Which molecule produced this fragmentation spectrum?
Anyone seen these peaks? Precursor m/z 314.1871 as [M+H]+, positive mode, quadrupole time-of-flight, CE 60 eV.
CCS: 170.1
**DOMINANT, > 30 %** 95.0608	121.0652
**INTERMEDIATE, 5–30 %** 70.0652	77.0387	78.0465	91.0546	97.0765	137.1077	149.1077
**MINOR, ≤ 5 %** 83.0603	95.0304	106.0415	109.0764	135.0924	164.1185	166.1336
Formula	C18H23N3O2
Smiles	COc1ccc(CC(=O)N2CCCC(c3cc(C)[nH]n3)C2)cc1
